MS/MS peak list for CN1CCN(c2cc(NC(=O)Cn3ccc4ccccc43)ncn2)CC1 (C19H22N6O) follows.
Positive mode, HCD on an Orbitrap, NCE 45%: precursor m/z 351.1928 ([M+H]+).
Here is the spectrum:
strong (>30%): 130.065 [C9H8N+] 234.135 [C11H16N5O+]
medium (5-30%): 137.082 [C6H9N4+] 149.082 [C7H9N4+] 177.077 [C8H9N4O+] 206.140 [C10H16N5+] 266.140 [C15H16N5+] 294.136 [C16H16N5O+]
weak (<5%): 58.065 [C3H8N+] 84.081 [C5H10N+] 132.081 [C9H10N+] 136.050 [C6H6N3O+] 138.066 [C6H8N3O+] 163.098 [C8H11N4+] 194.140 [C9H16N5+] 351.193 [C19H23N6O+]
